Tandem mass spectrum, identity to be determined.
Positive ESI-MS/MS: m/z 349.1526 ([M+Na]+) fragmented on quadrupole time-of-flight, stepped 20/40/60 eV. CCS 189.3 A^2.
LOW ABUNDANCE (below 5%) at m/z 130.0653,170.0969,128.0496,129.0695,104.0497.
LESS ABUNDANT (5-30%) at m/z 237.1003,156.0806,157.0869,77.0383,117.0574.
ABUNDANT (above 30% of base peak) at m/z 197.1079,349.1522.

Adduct [M+Na]+ -> M = 349.1526 - 22.9892 = 326.1634 Da
Note: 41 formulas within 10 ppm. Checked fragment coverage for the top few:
C19H22N2O3 +1.0 ppm, 100%
C12H22N8OS -1.1 ppm, 100%
C17H24F2N2S +1.7 ppm, 100%
C17H19FN6 -6.6 ppm, 100%
C15H18N8O +9.3 ppm, 100%
Coverage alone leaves C19H22N2O3 and C17H19FN6 tied. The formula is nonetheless C19H22N2O3 (+1.0 ppm, RDBE 10).
With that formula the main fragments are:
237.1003 C13H14N2NaO+, loss of C6H8O2
197.1079 C13H13N2+, loss of C6H9NaO3
77.0383 C6H5+, loss of C13H17N2NaO3; phenyl
We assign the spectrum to {1-phenyl-1H,4H,5H,6H-cyclopenta[c]pyrazol-3-yl}methyl 1-hydroxycyclopentane-1-carboxylate, formula C19H22N2O3, SMILES O=C(OCc1nn(-c2ccccc2)c2c1CCC2)C1(O)CCCC1.
